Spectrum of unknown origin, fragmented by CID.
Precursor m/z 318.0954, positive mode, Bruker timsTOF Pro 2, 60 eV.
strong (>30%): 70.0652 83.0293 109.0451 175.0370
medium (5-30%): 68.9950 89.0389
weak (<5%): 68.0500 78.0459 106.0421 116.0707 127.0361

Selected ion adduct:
[M+H]+
Top-ranked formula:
C14H14F3NO4
What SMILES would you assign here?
O=C(O)C1CCCN1C(=O)Cc1cccc(OC(F)(F)F)c1
